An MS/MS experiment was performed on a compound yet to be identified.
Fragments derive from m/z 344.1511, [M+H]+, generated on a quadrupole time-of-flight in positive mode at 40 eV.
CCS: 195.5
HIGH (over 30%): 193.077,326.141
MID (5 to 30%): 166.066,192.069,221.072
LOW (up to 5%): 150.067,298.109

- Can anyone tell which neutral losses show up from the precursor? H2O (water) to 326.141
- What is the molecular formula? C20H17N5O
- Which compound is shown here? 3-[(4-cyanophenyl)amino]-N-{4H,5H,6H-pyrrolo[1,2-b]pyrazol-2-yl}benzamide
- Can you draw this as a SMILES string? N#Cc1ccc(Nc2cccc(C(=O)Nc3cc4n(n3)CCC4)c2)cc1
